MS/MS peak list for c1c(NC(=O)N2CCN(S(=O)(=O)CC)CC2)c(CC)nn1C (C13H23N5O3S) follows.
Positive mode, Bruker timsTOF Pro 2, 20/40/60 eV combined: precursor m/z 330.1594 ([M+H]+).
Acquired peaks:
69.045(31), 81.045(28), 85.076(62), 86.084(37), 87.092(20), 109.076(26), 124.051(146), 137.059(34), 152.083(1000), 179.086(276), 205.065(54), 330.160(332)
